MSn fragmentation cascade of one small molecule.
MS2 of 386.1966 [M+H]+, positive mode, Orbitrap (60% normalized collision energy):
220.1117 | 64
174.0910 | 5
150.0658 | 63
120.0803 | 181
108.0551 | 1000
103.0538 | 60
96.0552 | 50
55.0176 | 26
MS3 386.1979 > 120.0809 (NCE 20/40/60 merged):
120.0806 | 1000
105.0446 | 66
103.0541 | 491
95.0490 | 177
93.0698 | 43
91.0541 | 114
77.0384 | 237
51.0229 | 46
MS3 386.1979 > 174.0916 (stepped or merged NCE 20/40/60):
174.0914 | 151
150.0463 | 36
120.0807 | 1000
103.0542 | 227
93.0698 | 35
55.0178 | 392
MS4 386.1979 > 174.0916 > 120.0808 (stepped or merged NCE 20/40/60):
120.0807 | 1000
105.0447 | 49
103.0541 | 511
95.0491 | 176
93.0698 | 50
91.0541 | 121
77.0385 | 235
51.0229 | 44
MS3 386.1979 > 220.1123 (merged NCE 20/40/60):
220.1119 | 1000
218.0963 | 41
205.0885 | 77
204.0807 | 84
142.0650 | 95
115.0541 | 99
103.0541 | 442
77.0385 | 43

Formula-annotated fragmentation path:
C23H24N5O+ -(C15H14N4O)-> C8H10N+
C23H24N5O+ -(C12H12N4)-> C11H12NO+ -(C3H2O)-> C8H10N+
C23H24N5O+ -(C7H10N4O)-> C16H14N+
Question: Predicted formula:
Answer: C23H23N5O
Question: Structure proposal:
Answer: c1cccc2c(C(CNC(=O)CCNc3ncccn3)c3ccccc3)c[nH]c12
